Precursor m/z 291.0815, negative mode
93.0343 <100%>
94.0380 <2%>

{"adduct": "[M-H]-", "formula": "C14H16N2O3S", "fragments": "93.0343 C6H5O-", "smiles": "CC(CNS(=O)(=O)c1cccnc1)Oc1ccccc1", "instrument": "Bruker timsTOF Pro 2", "collision_energy": "40 eV"}
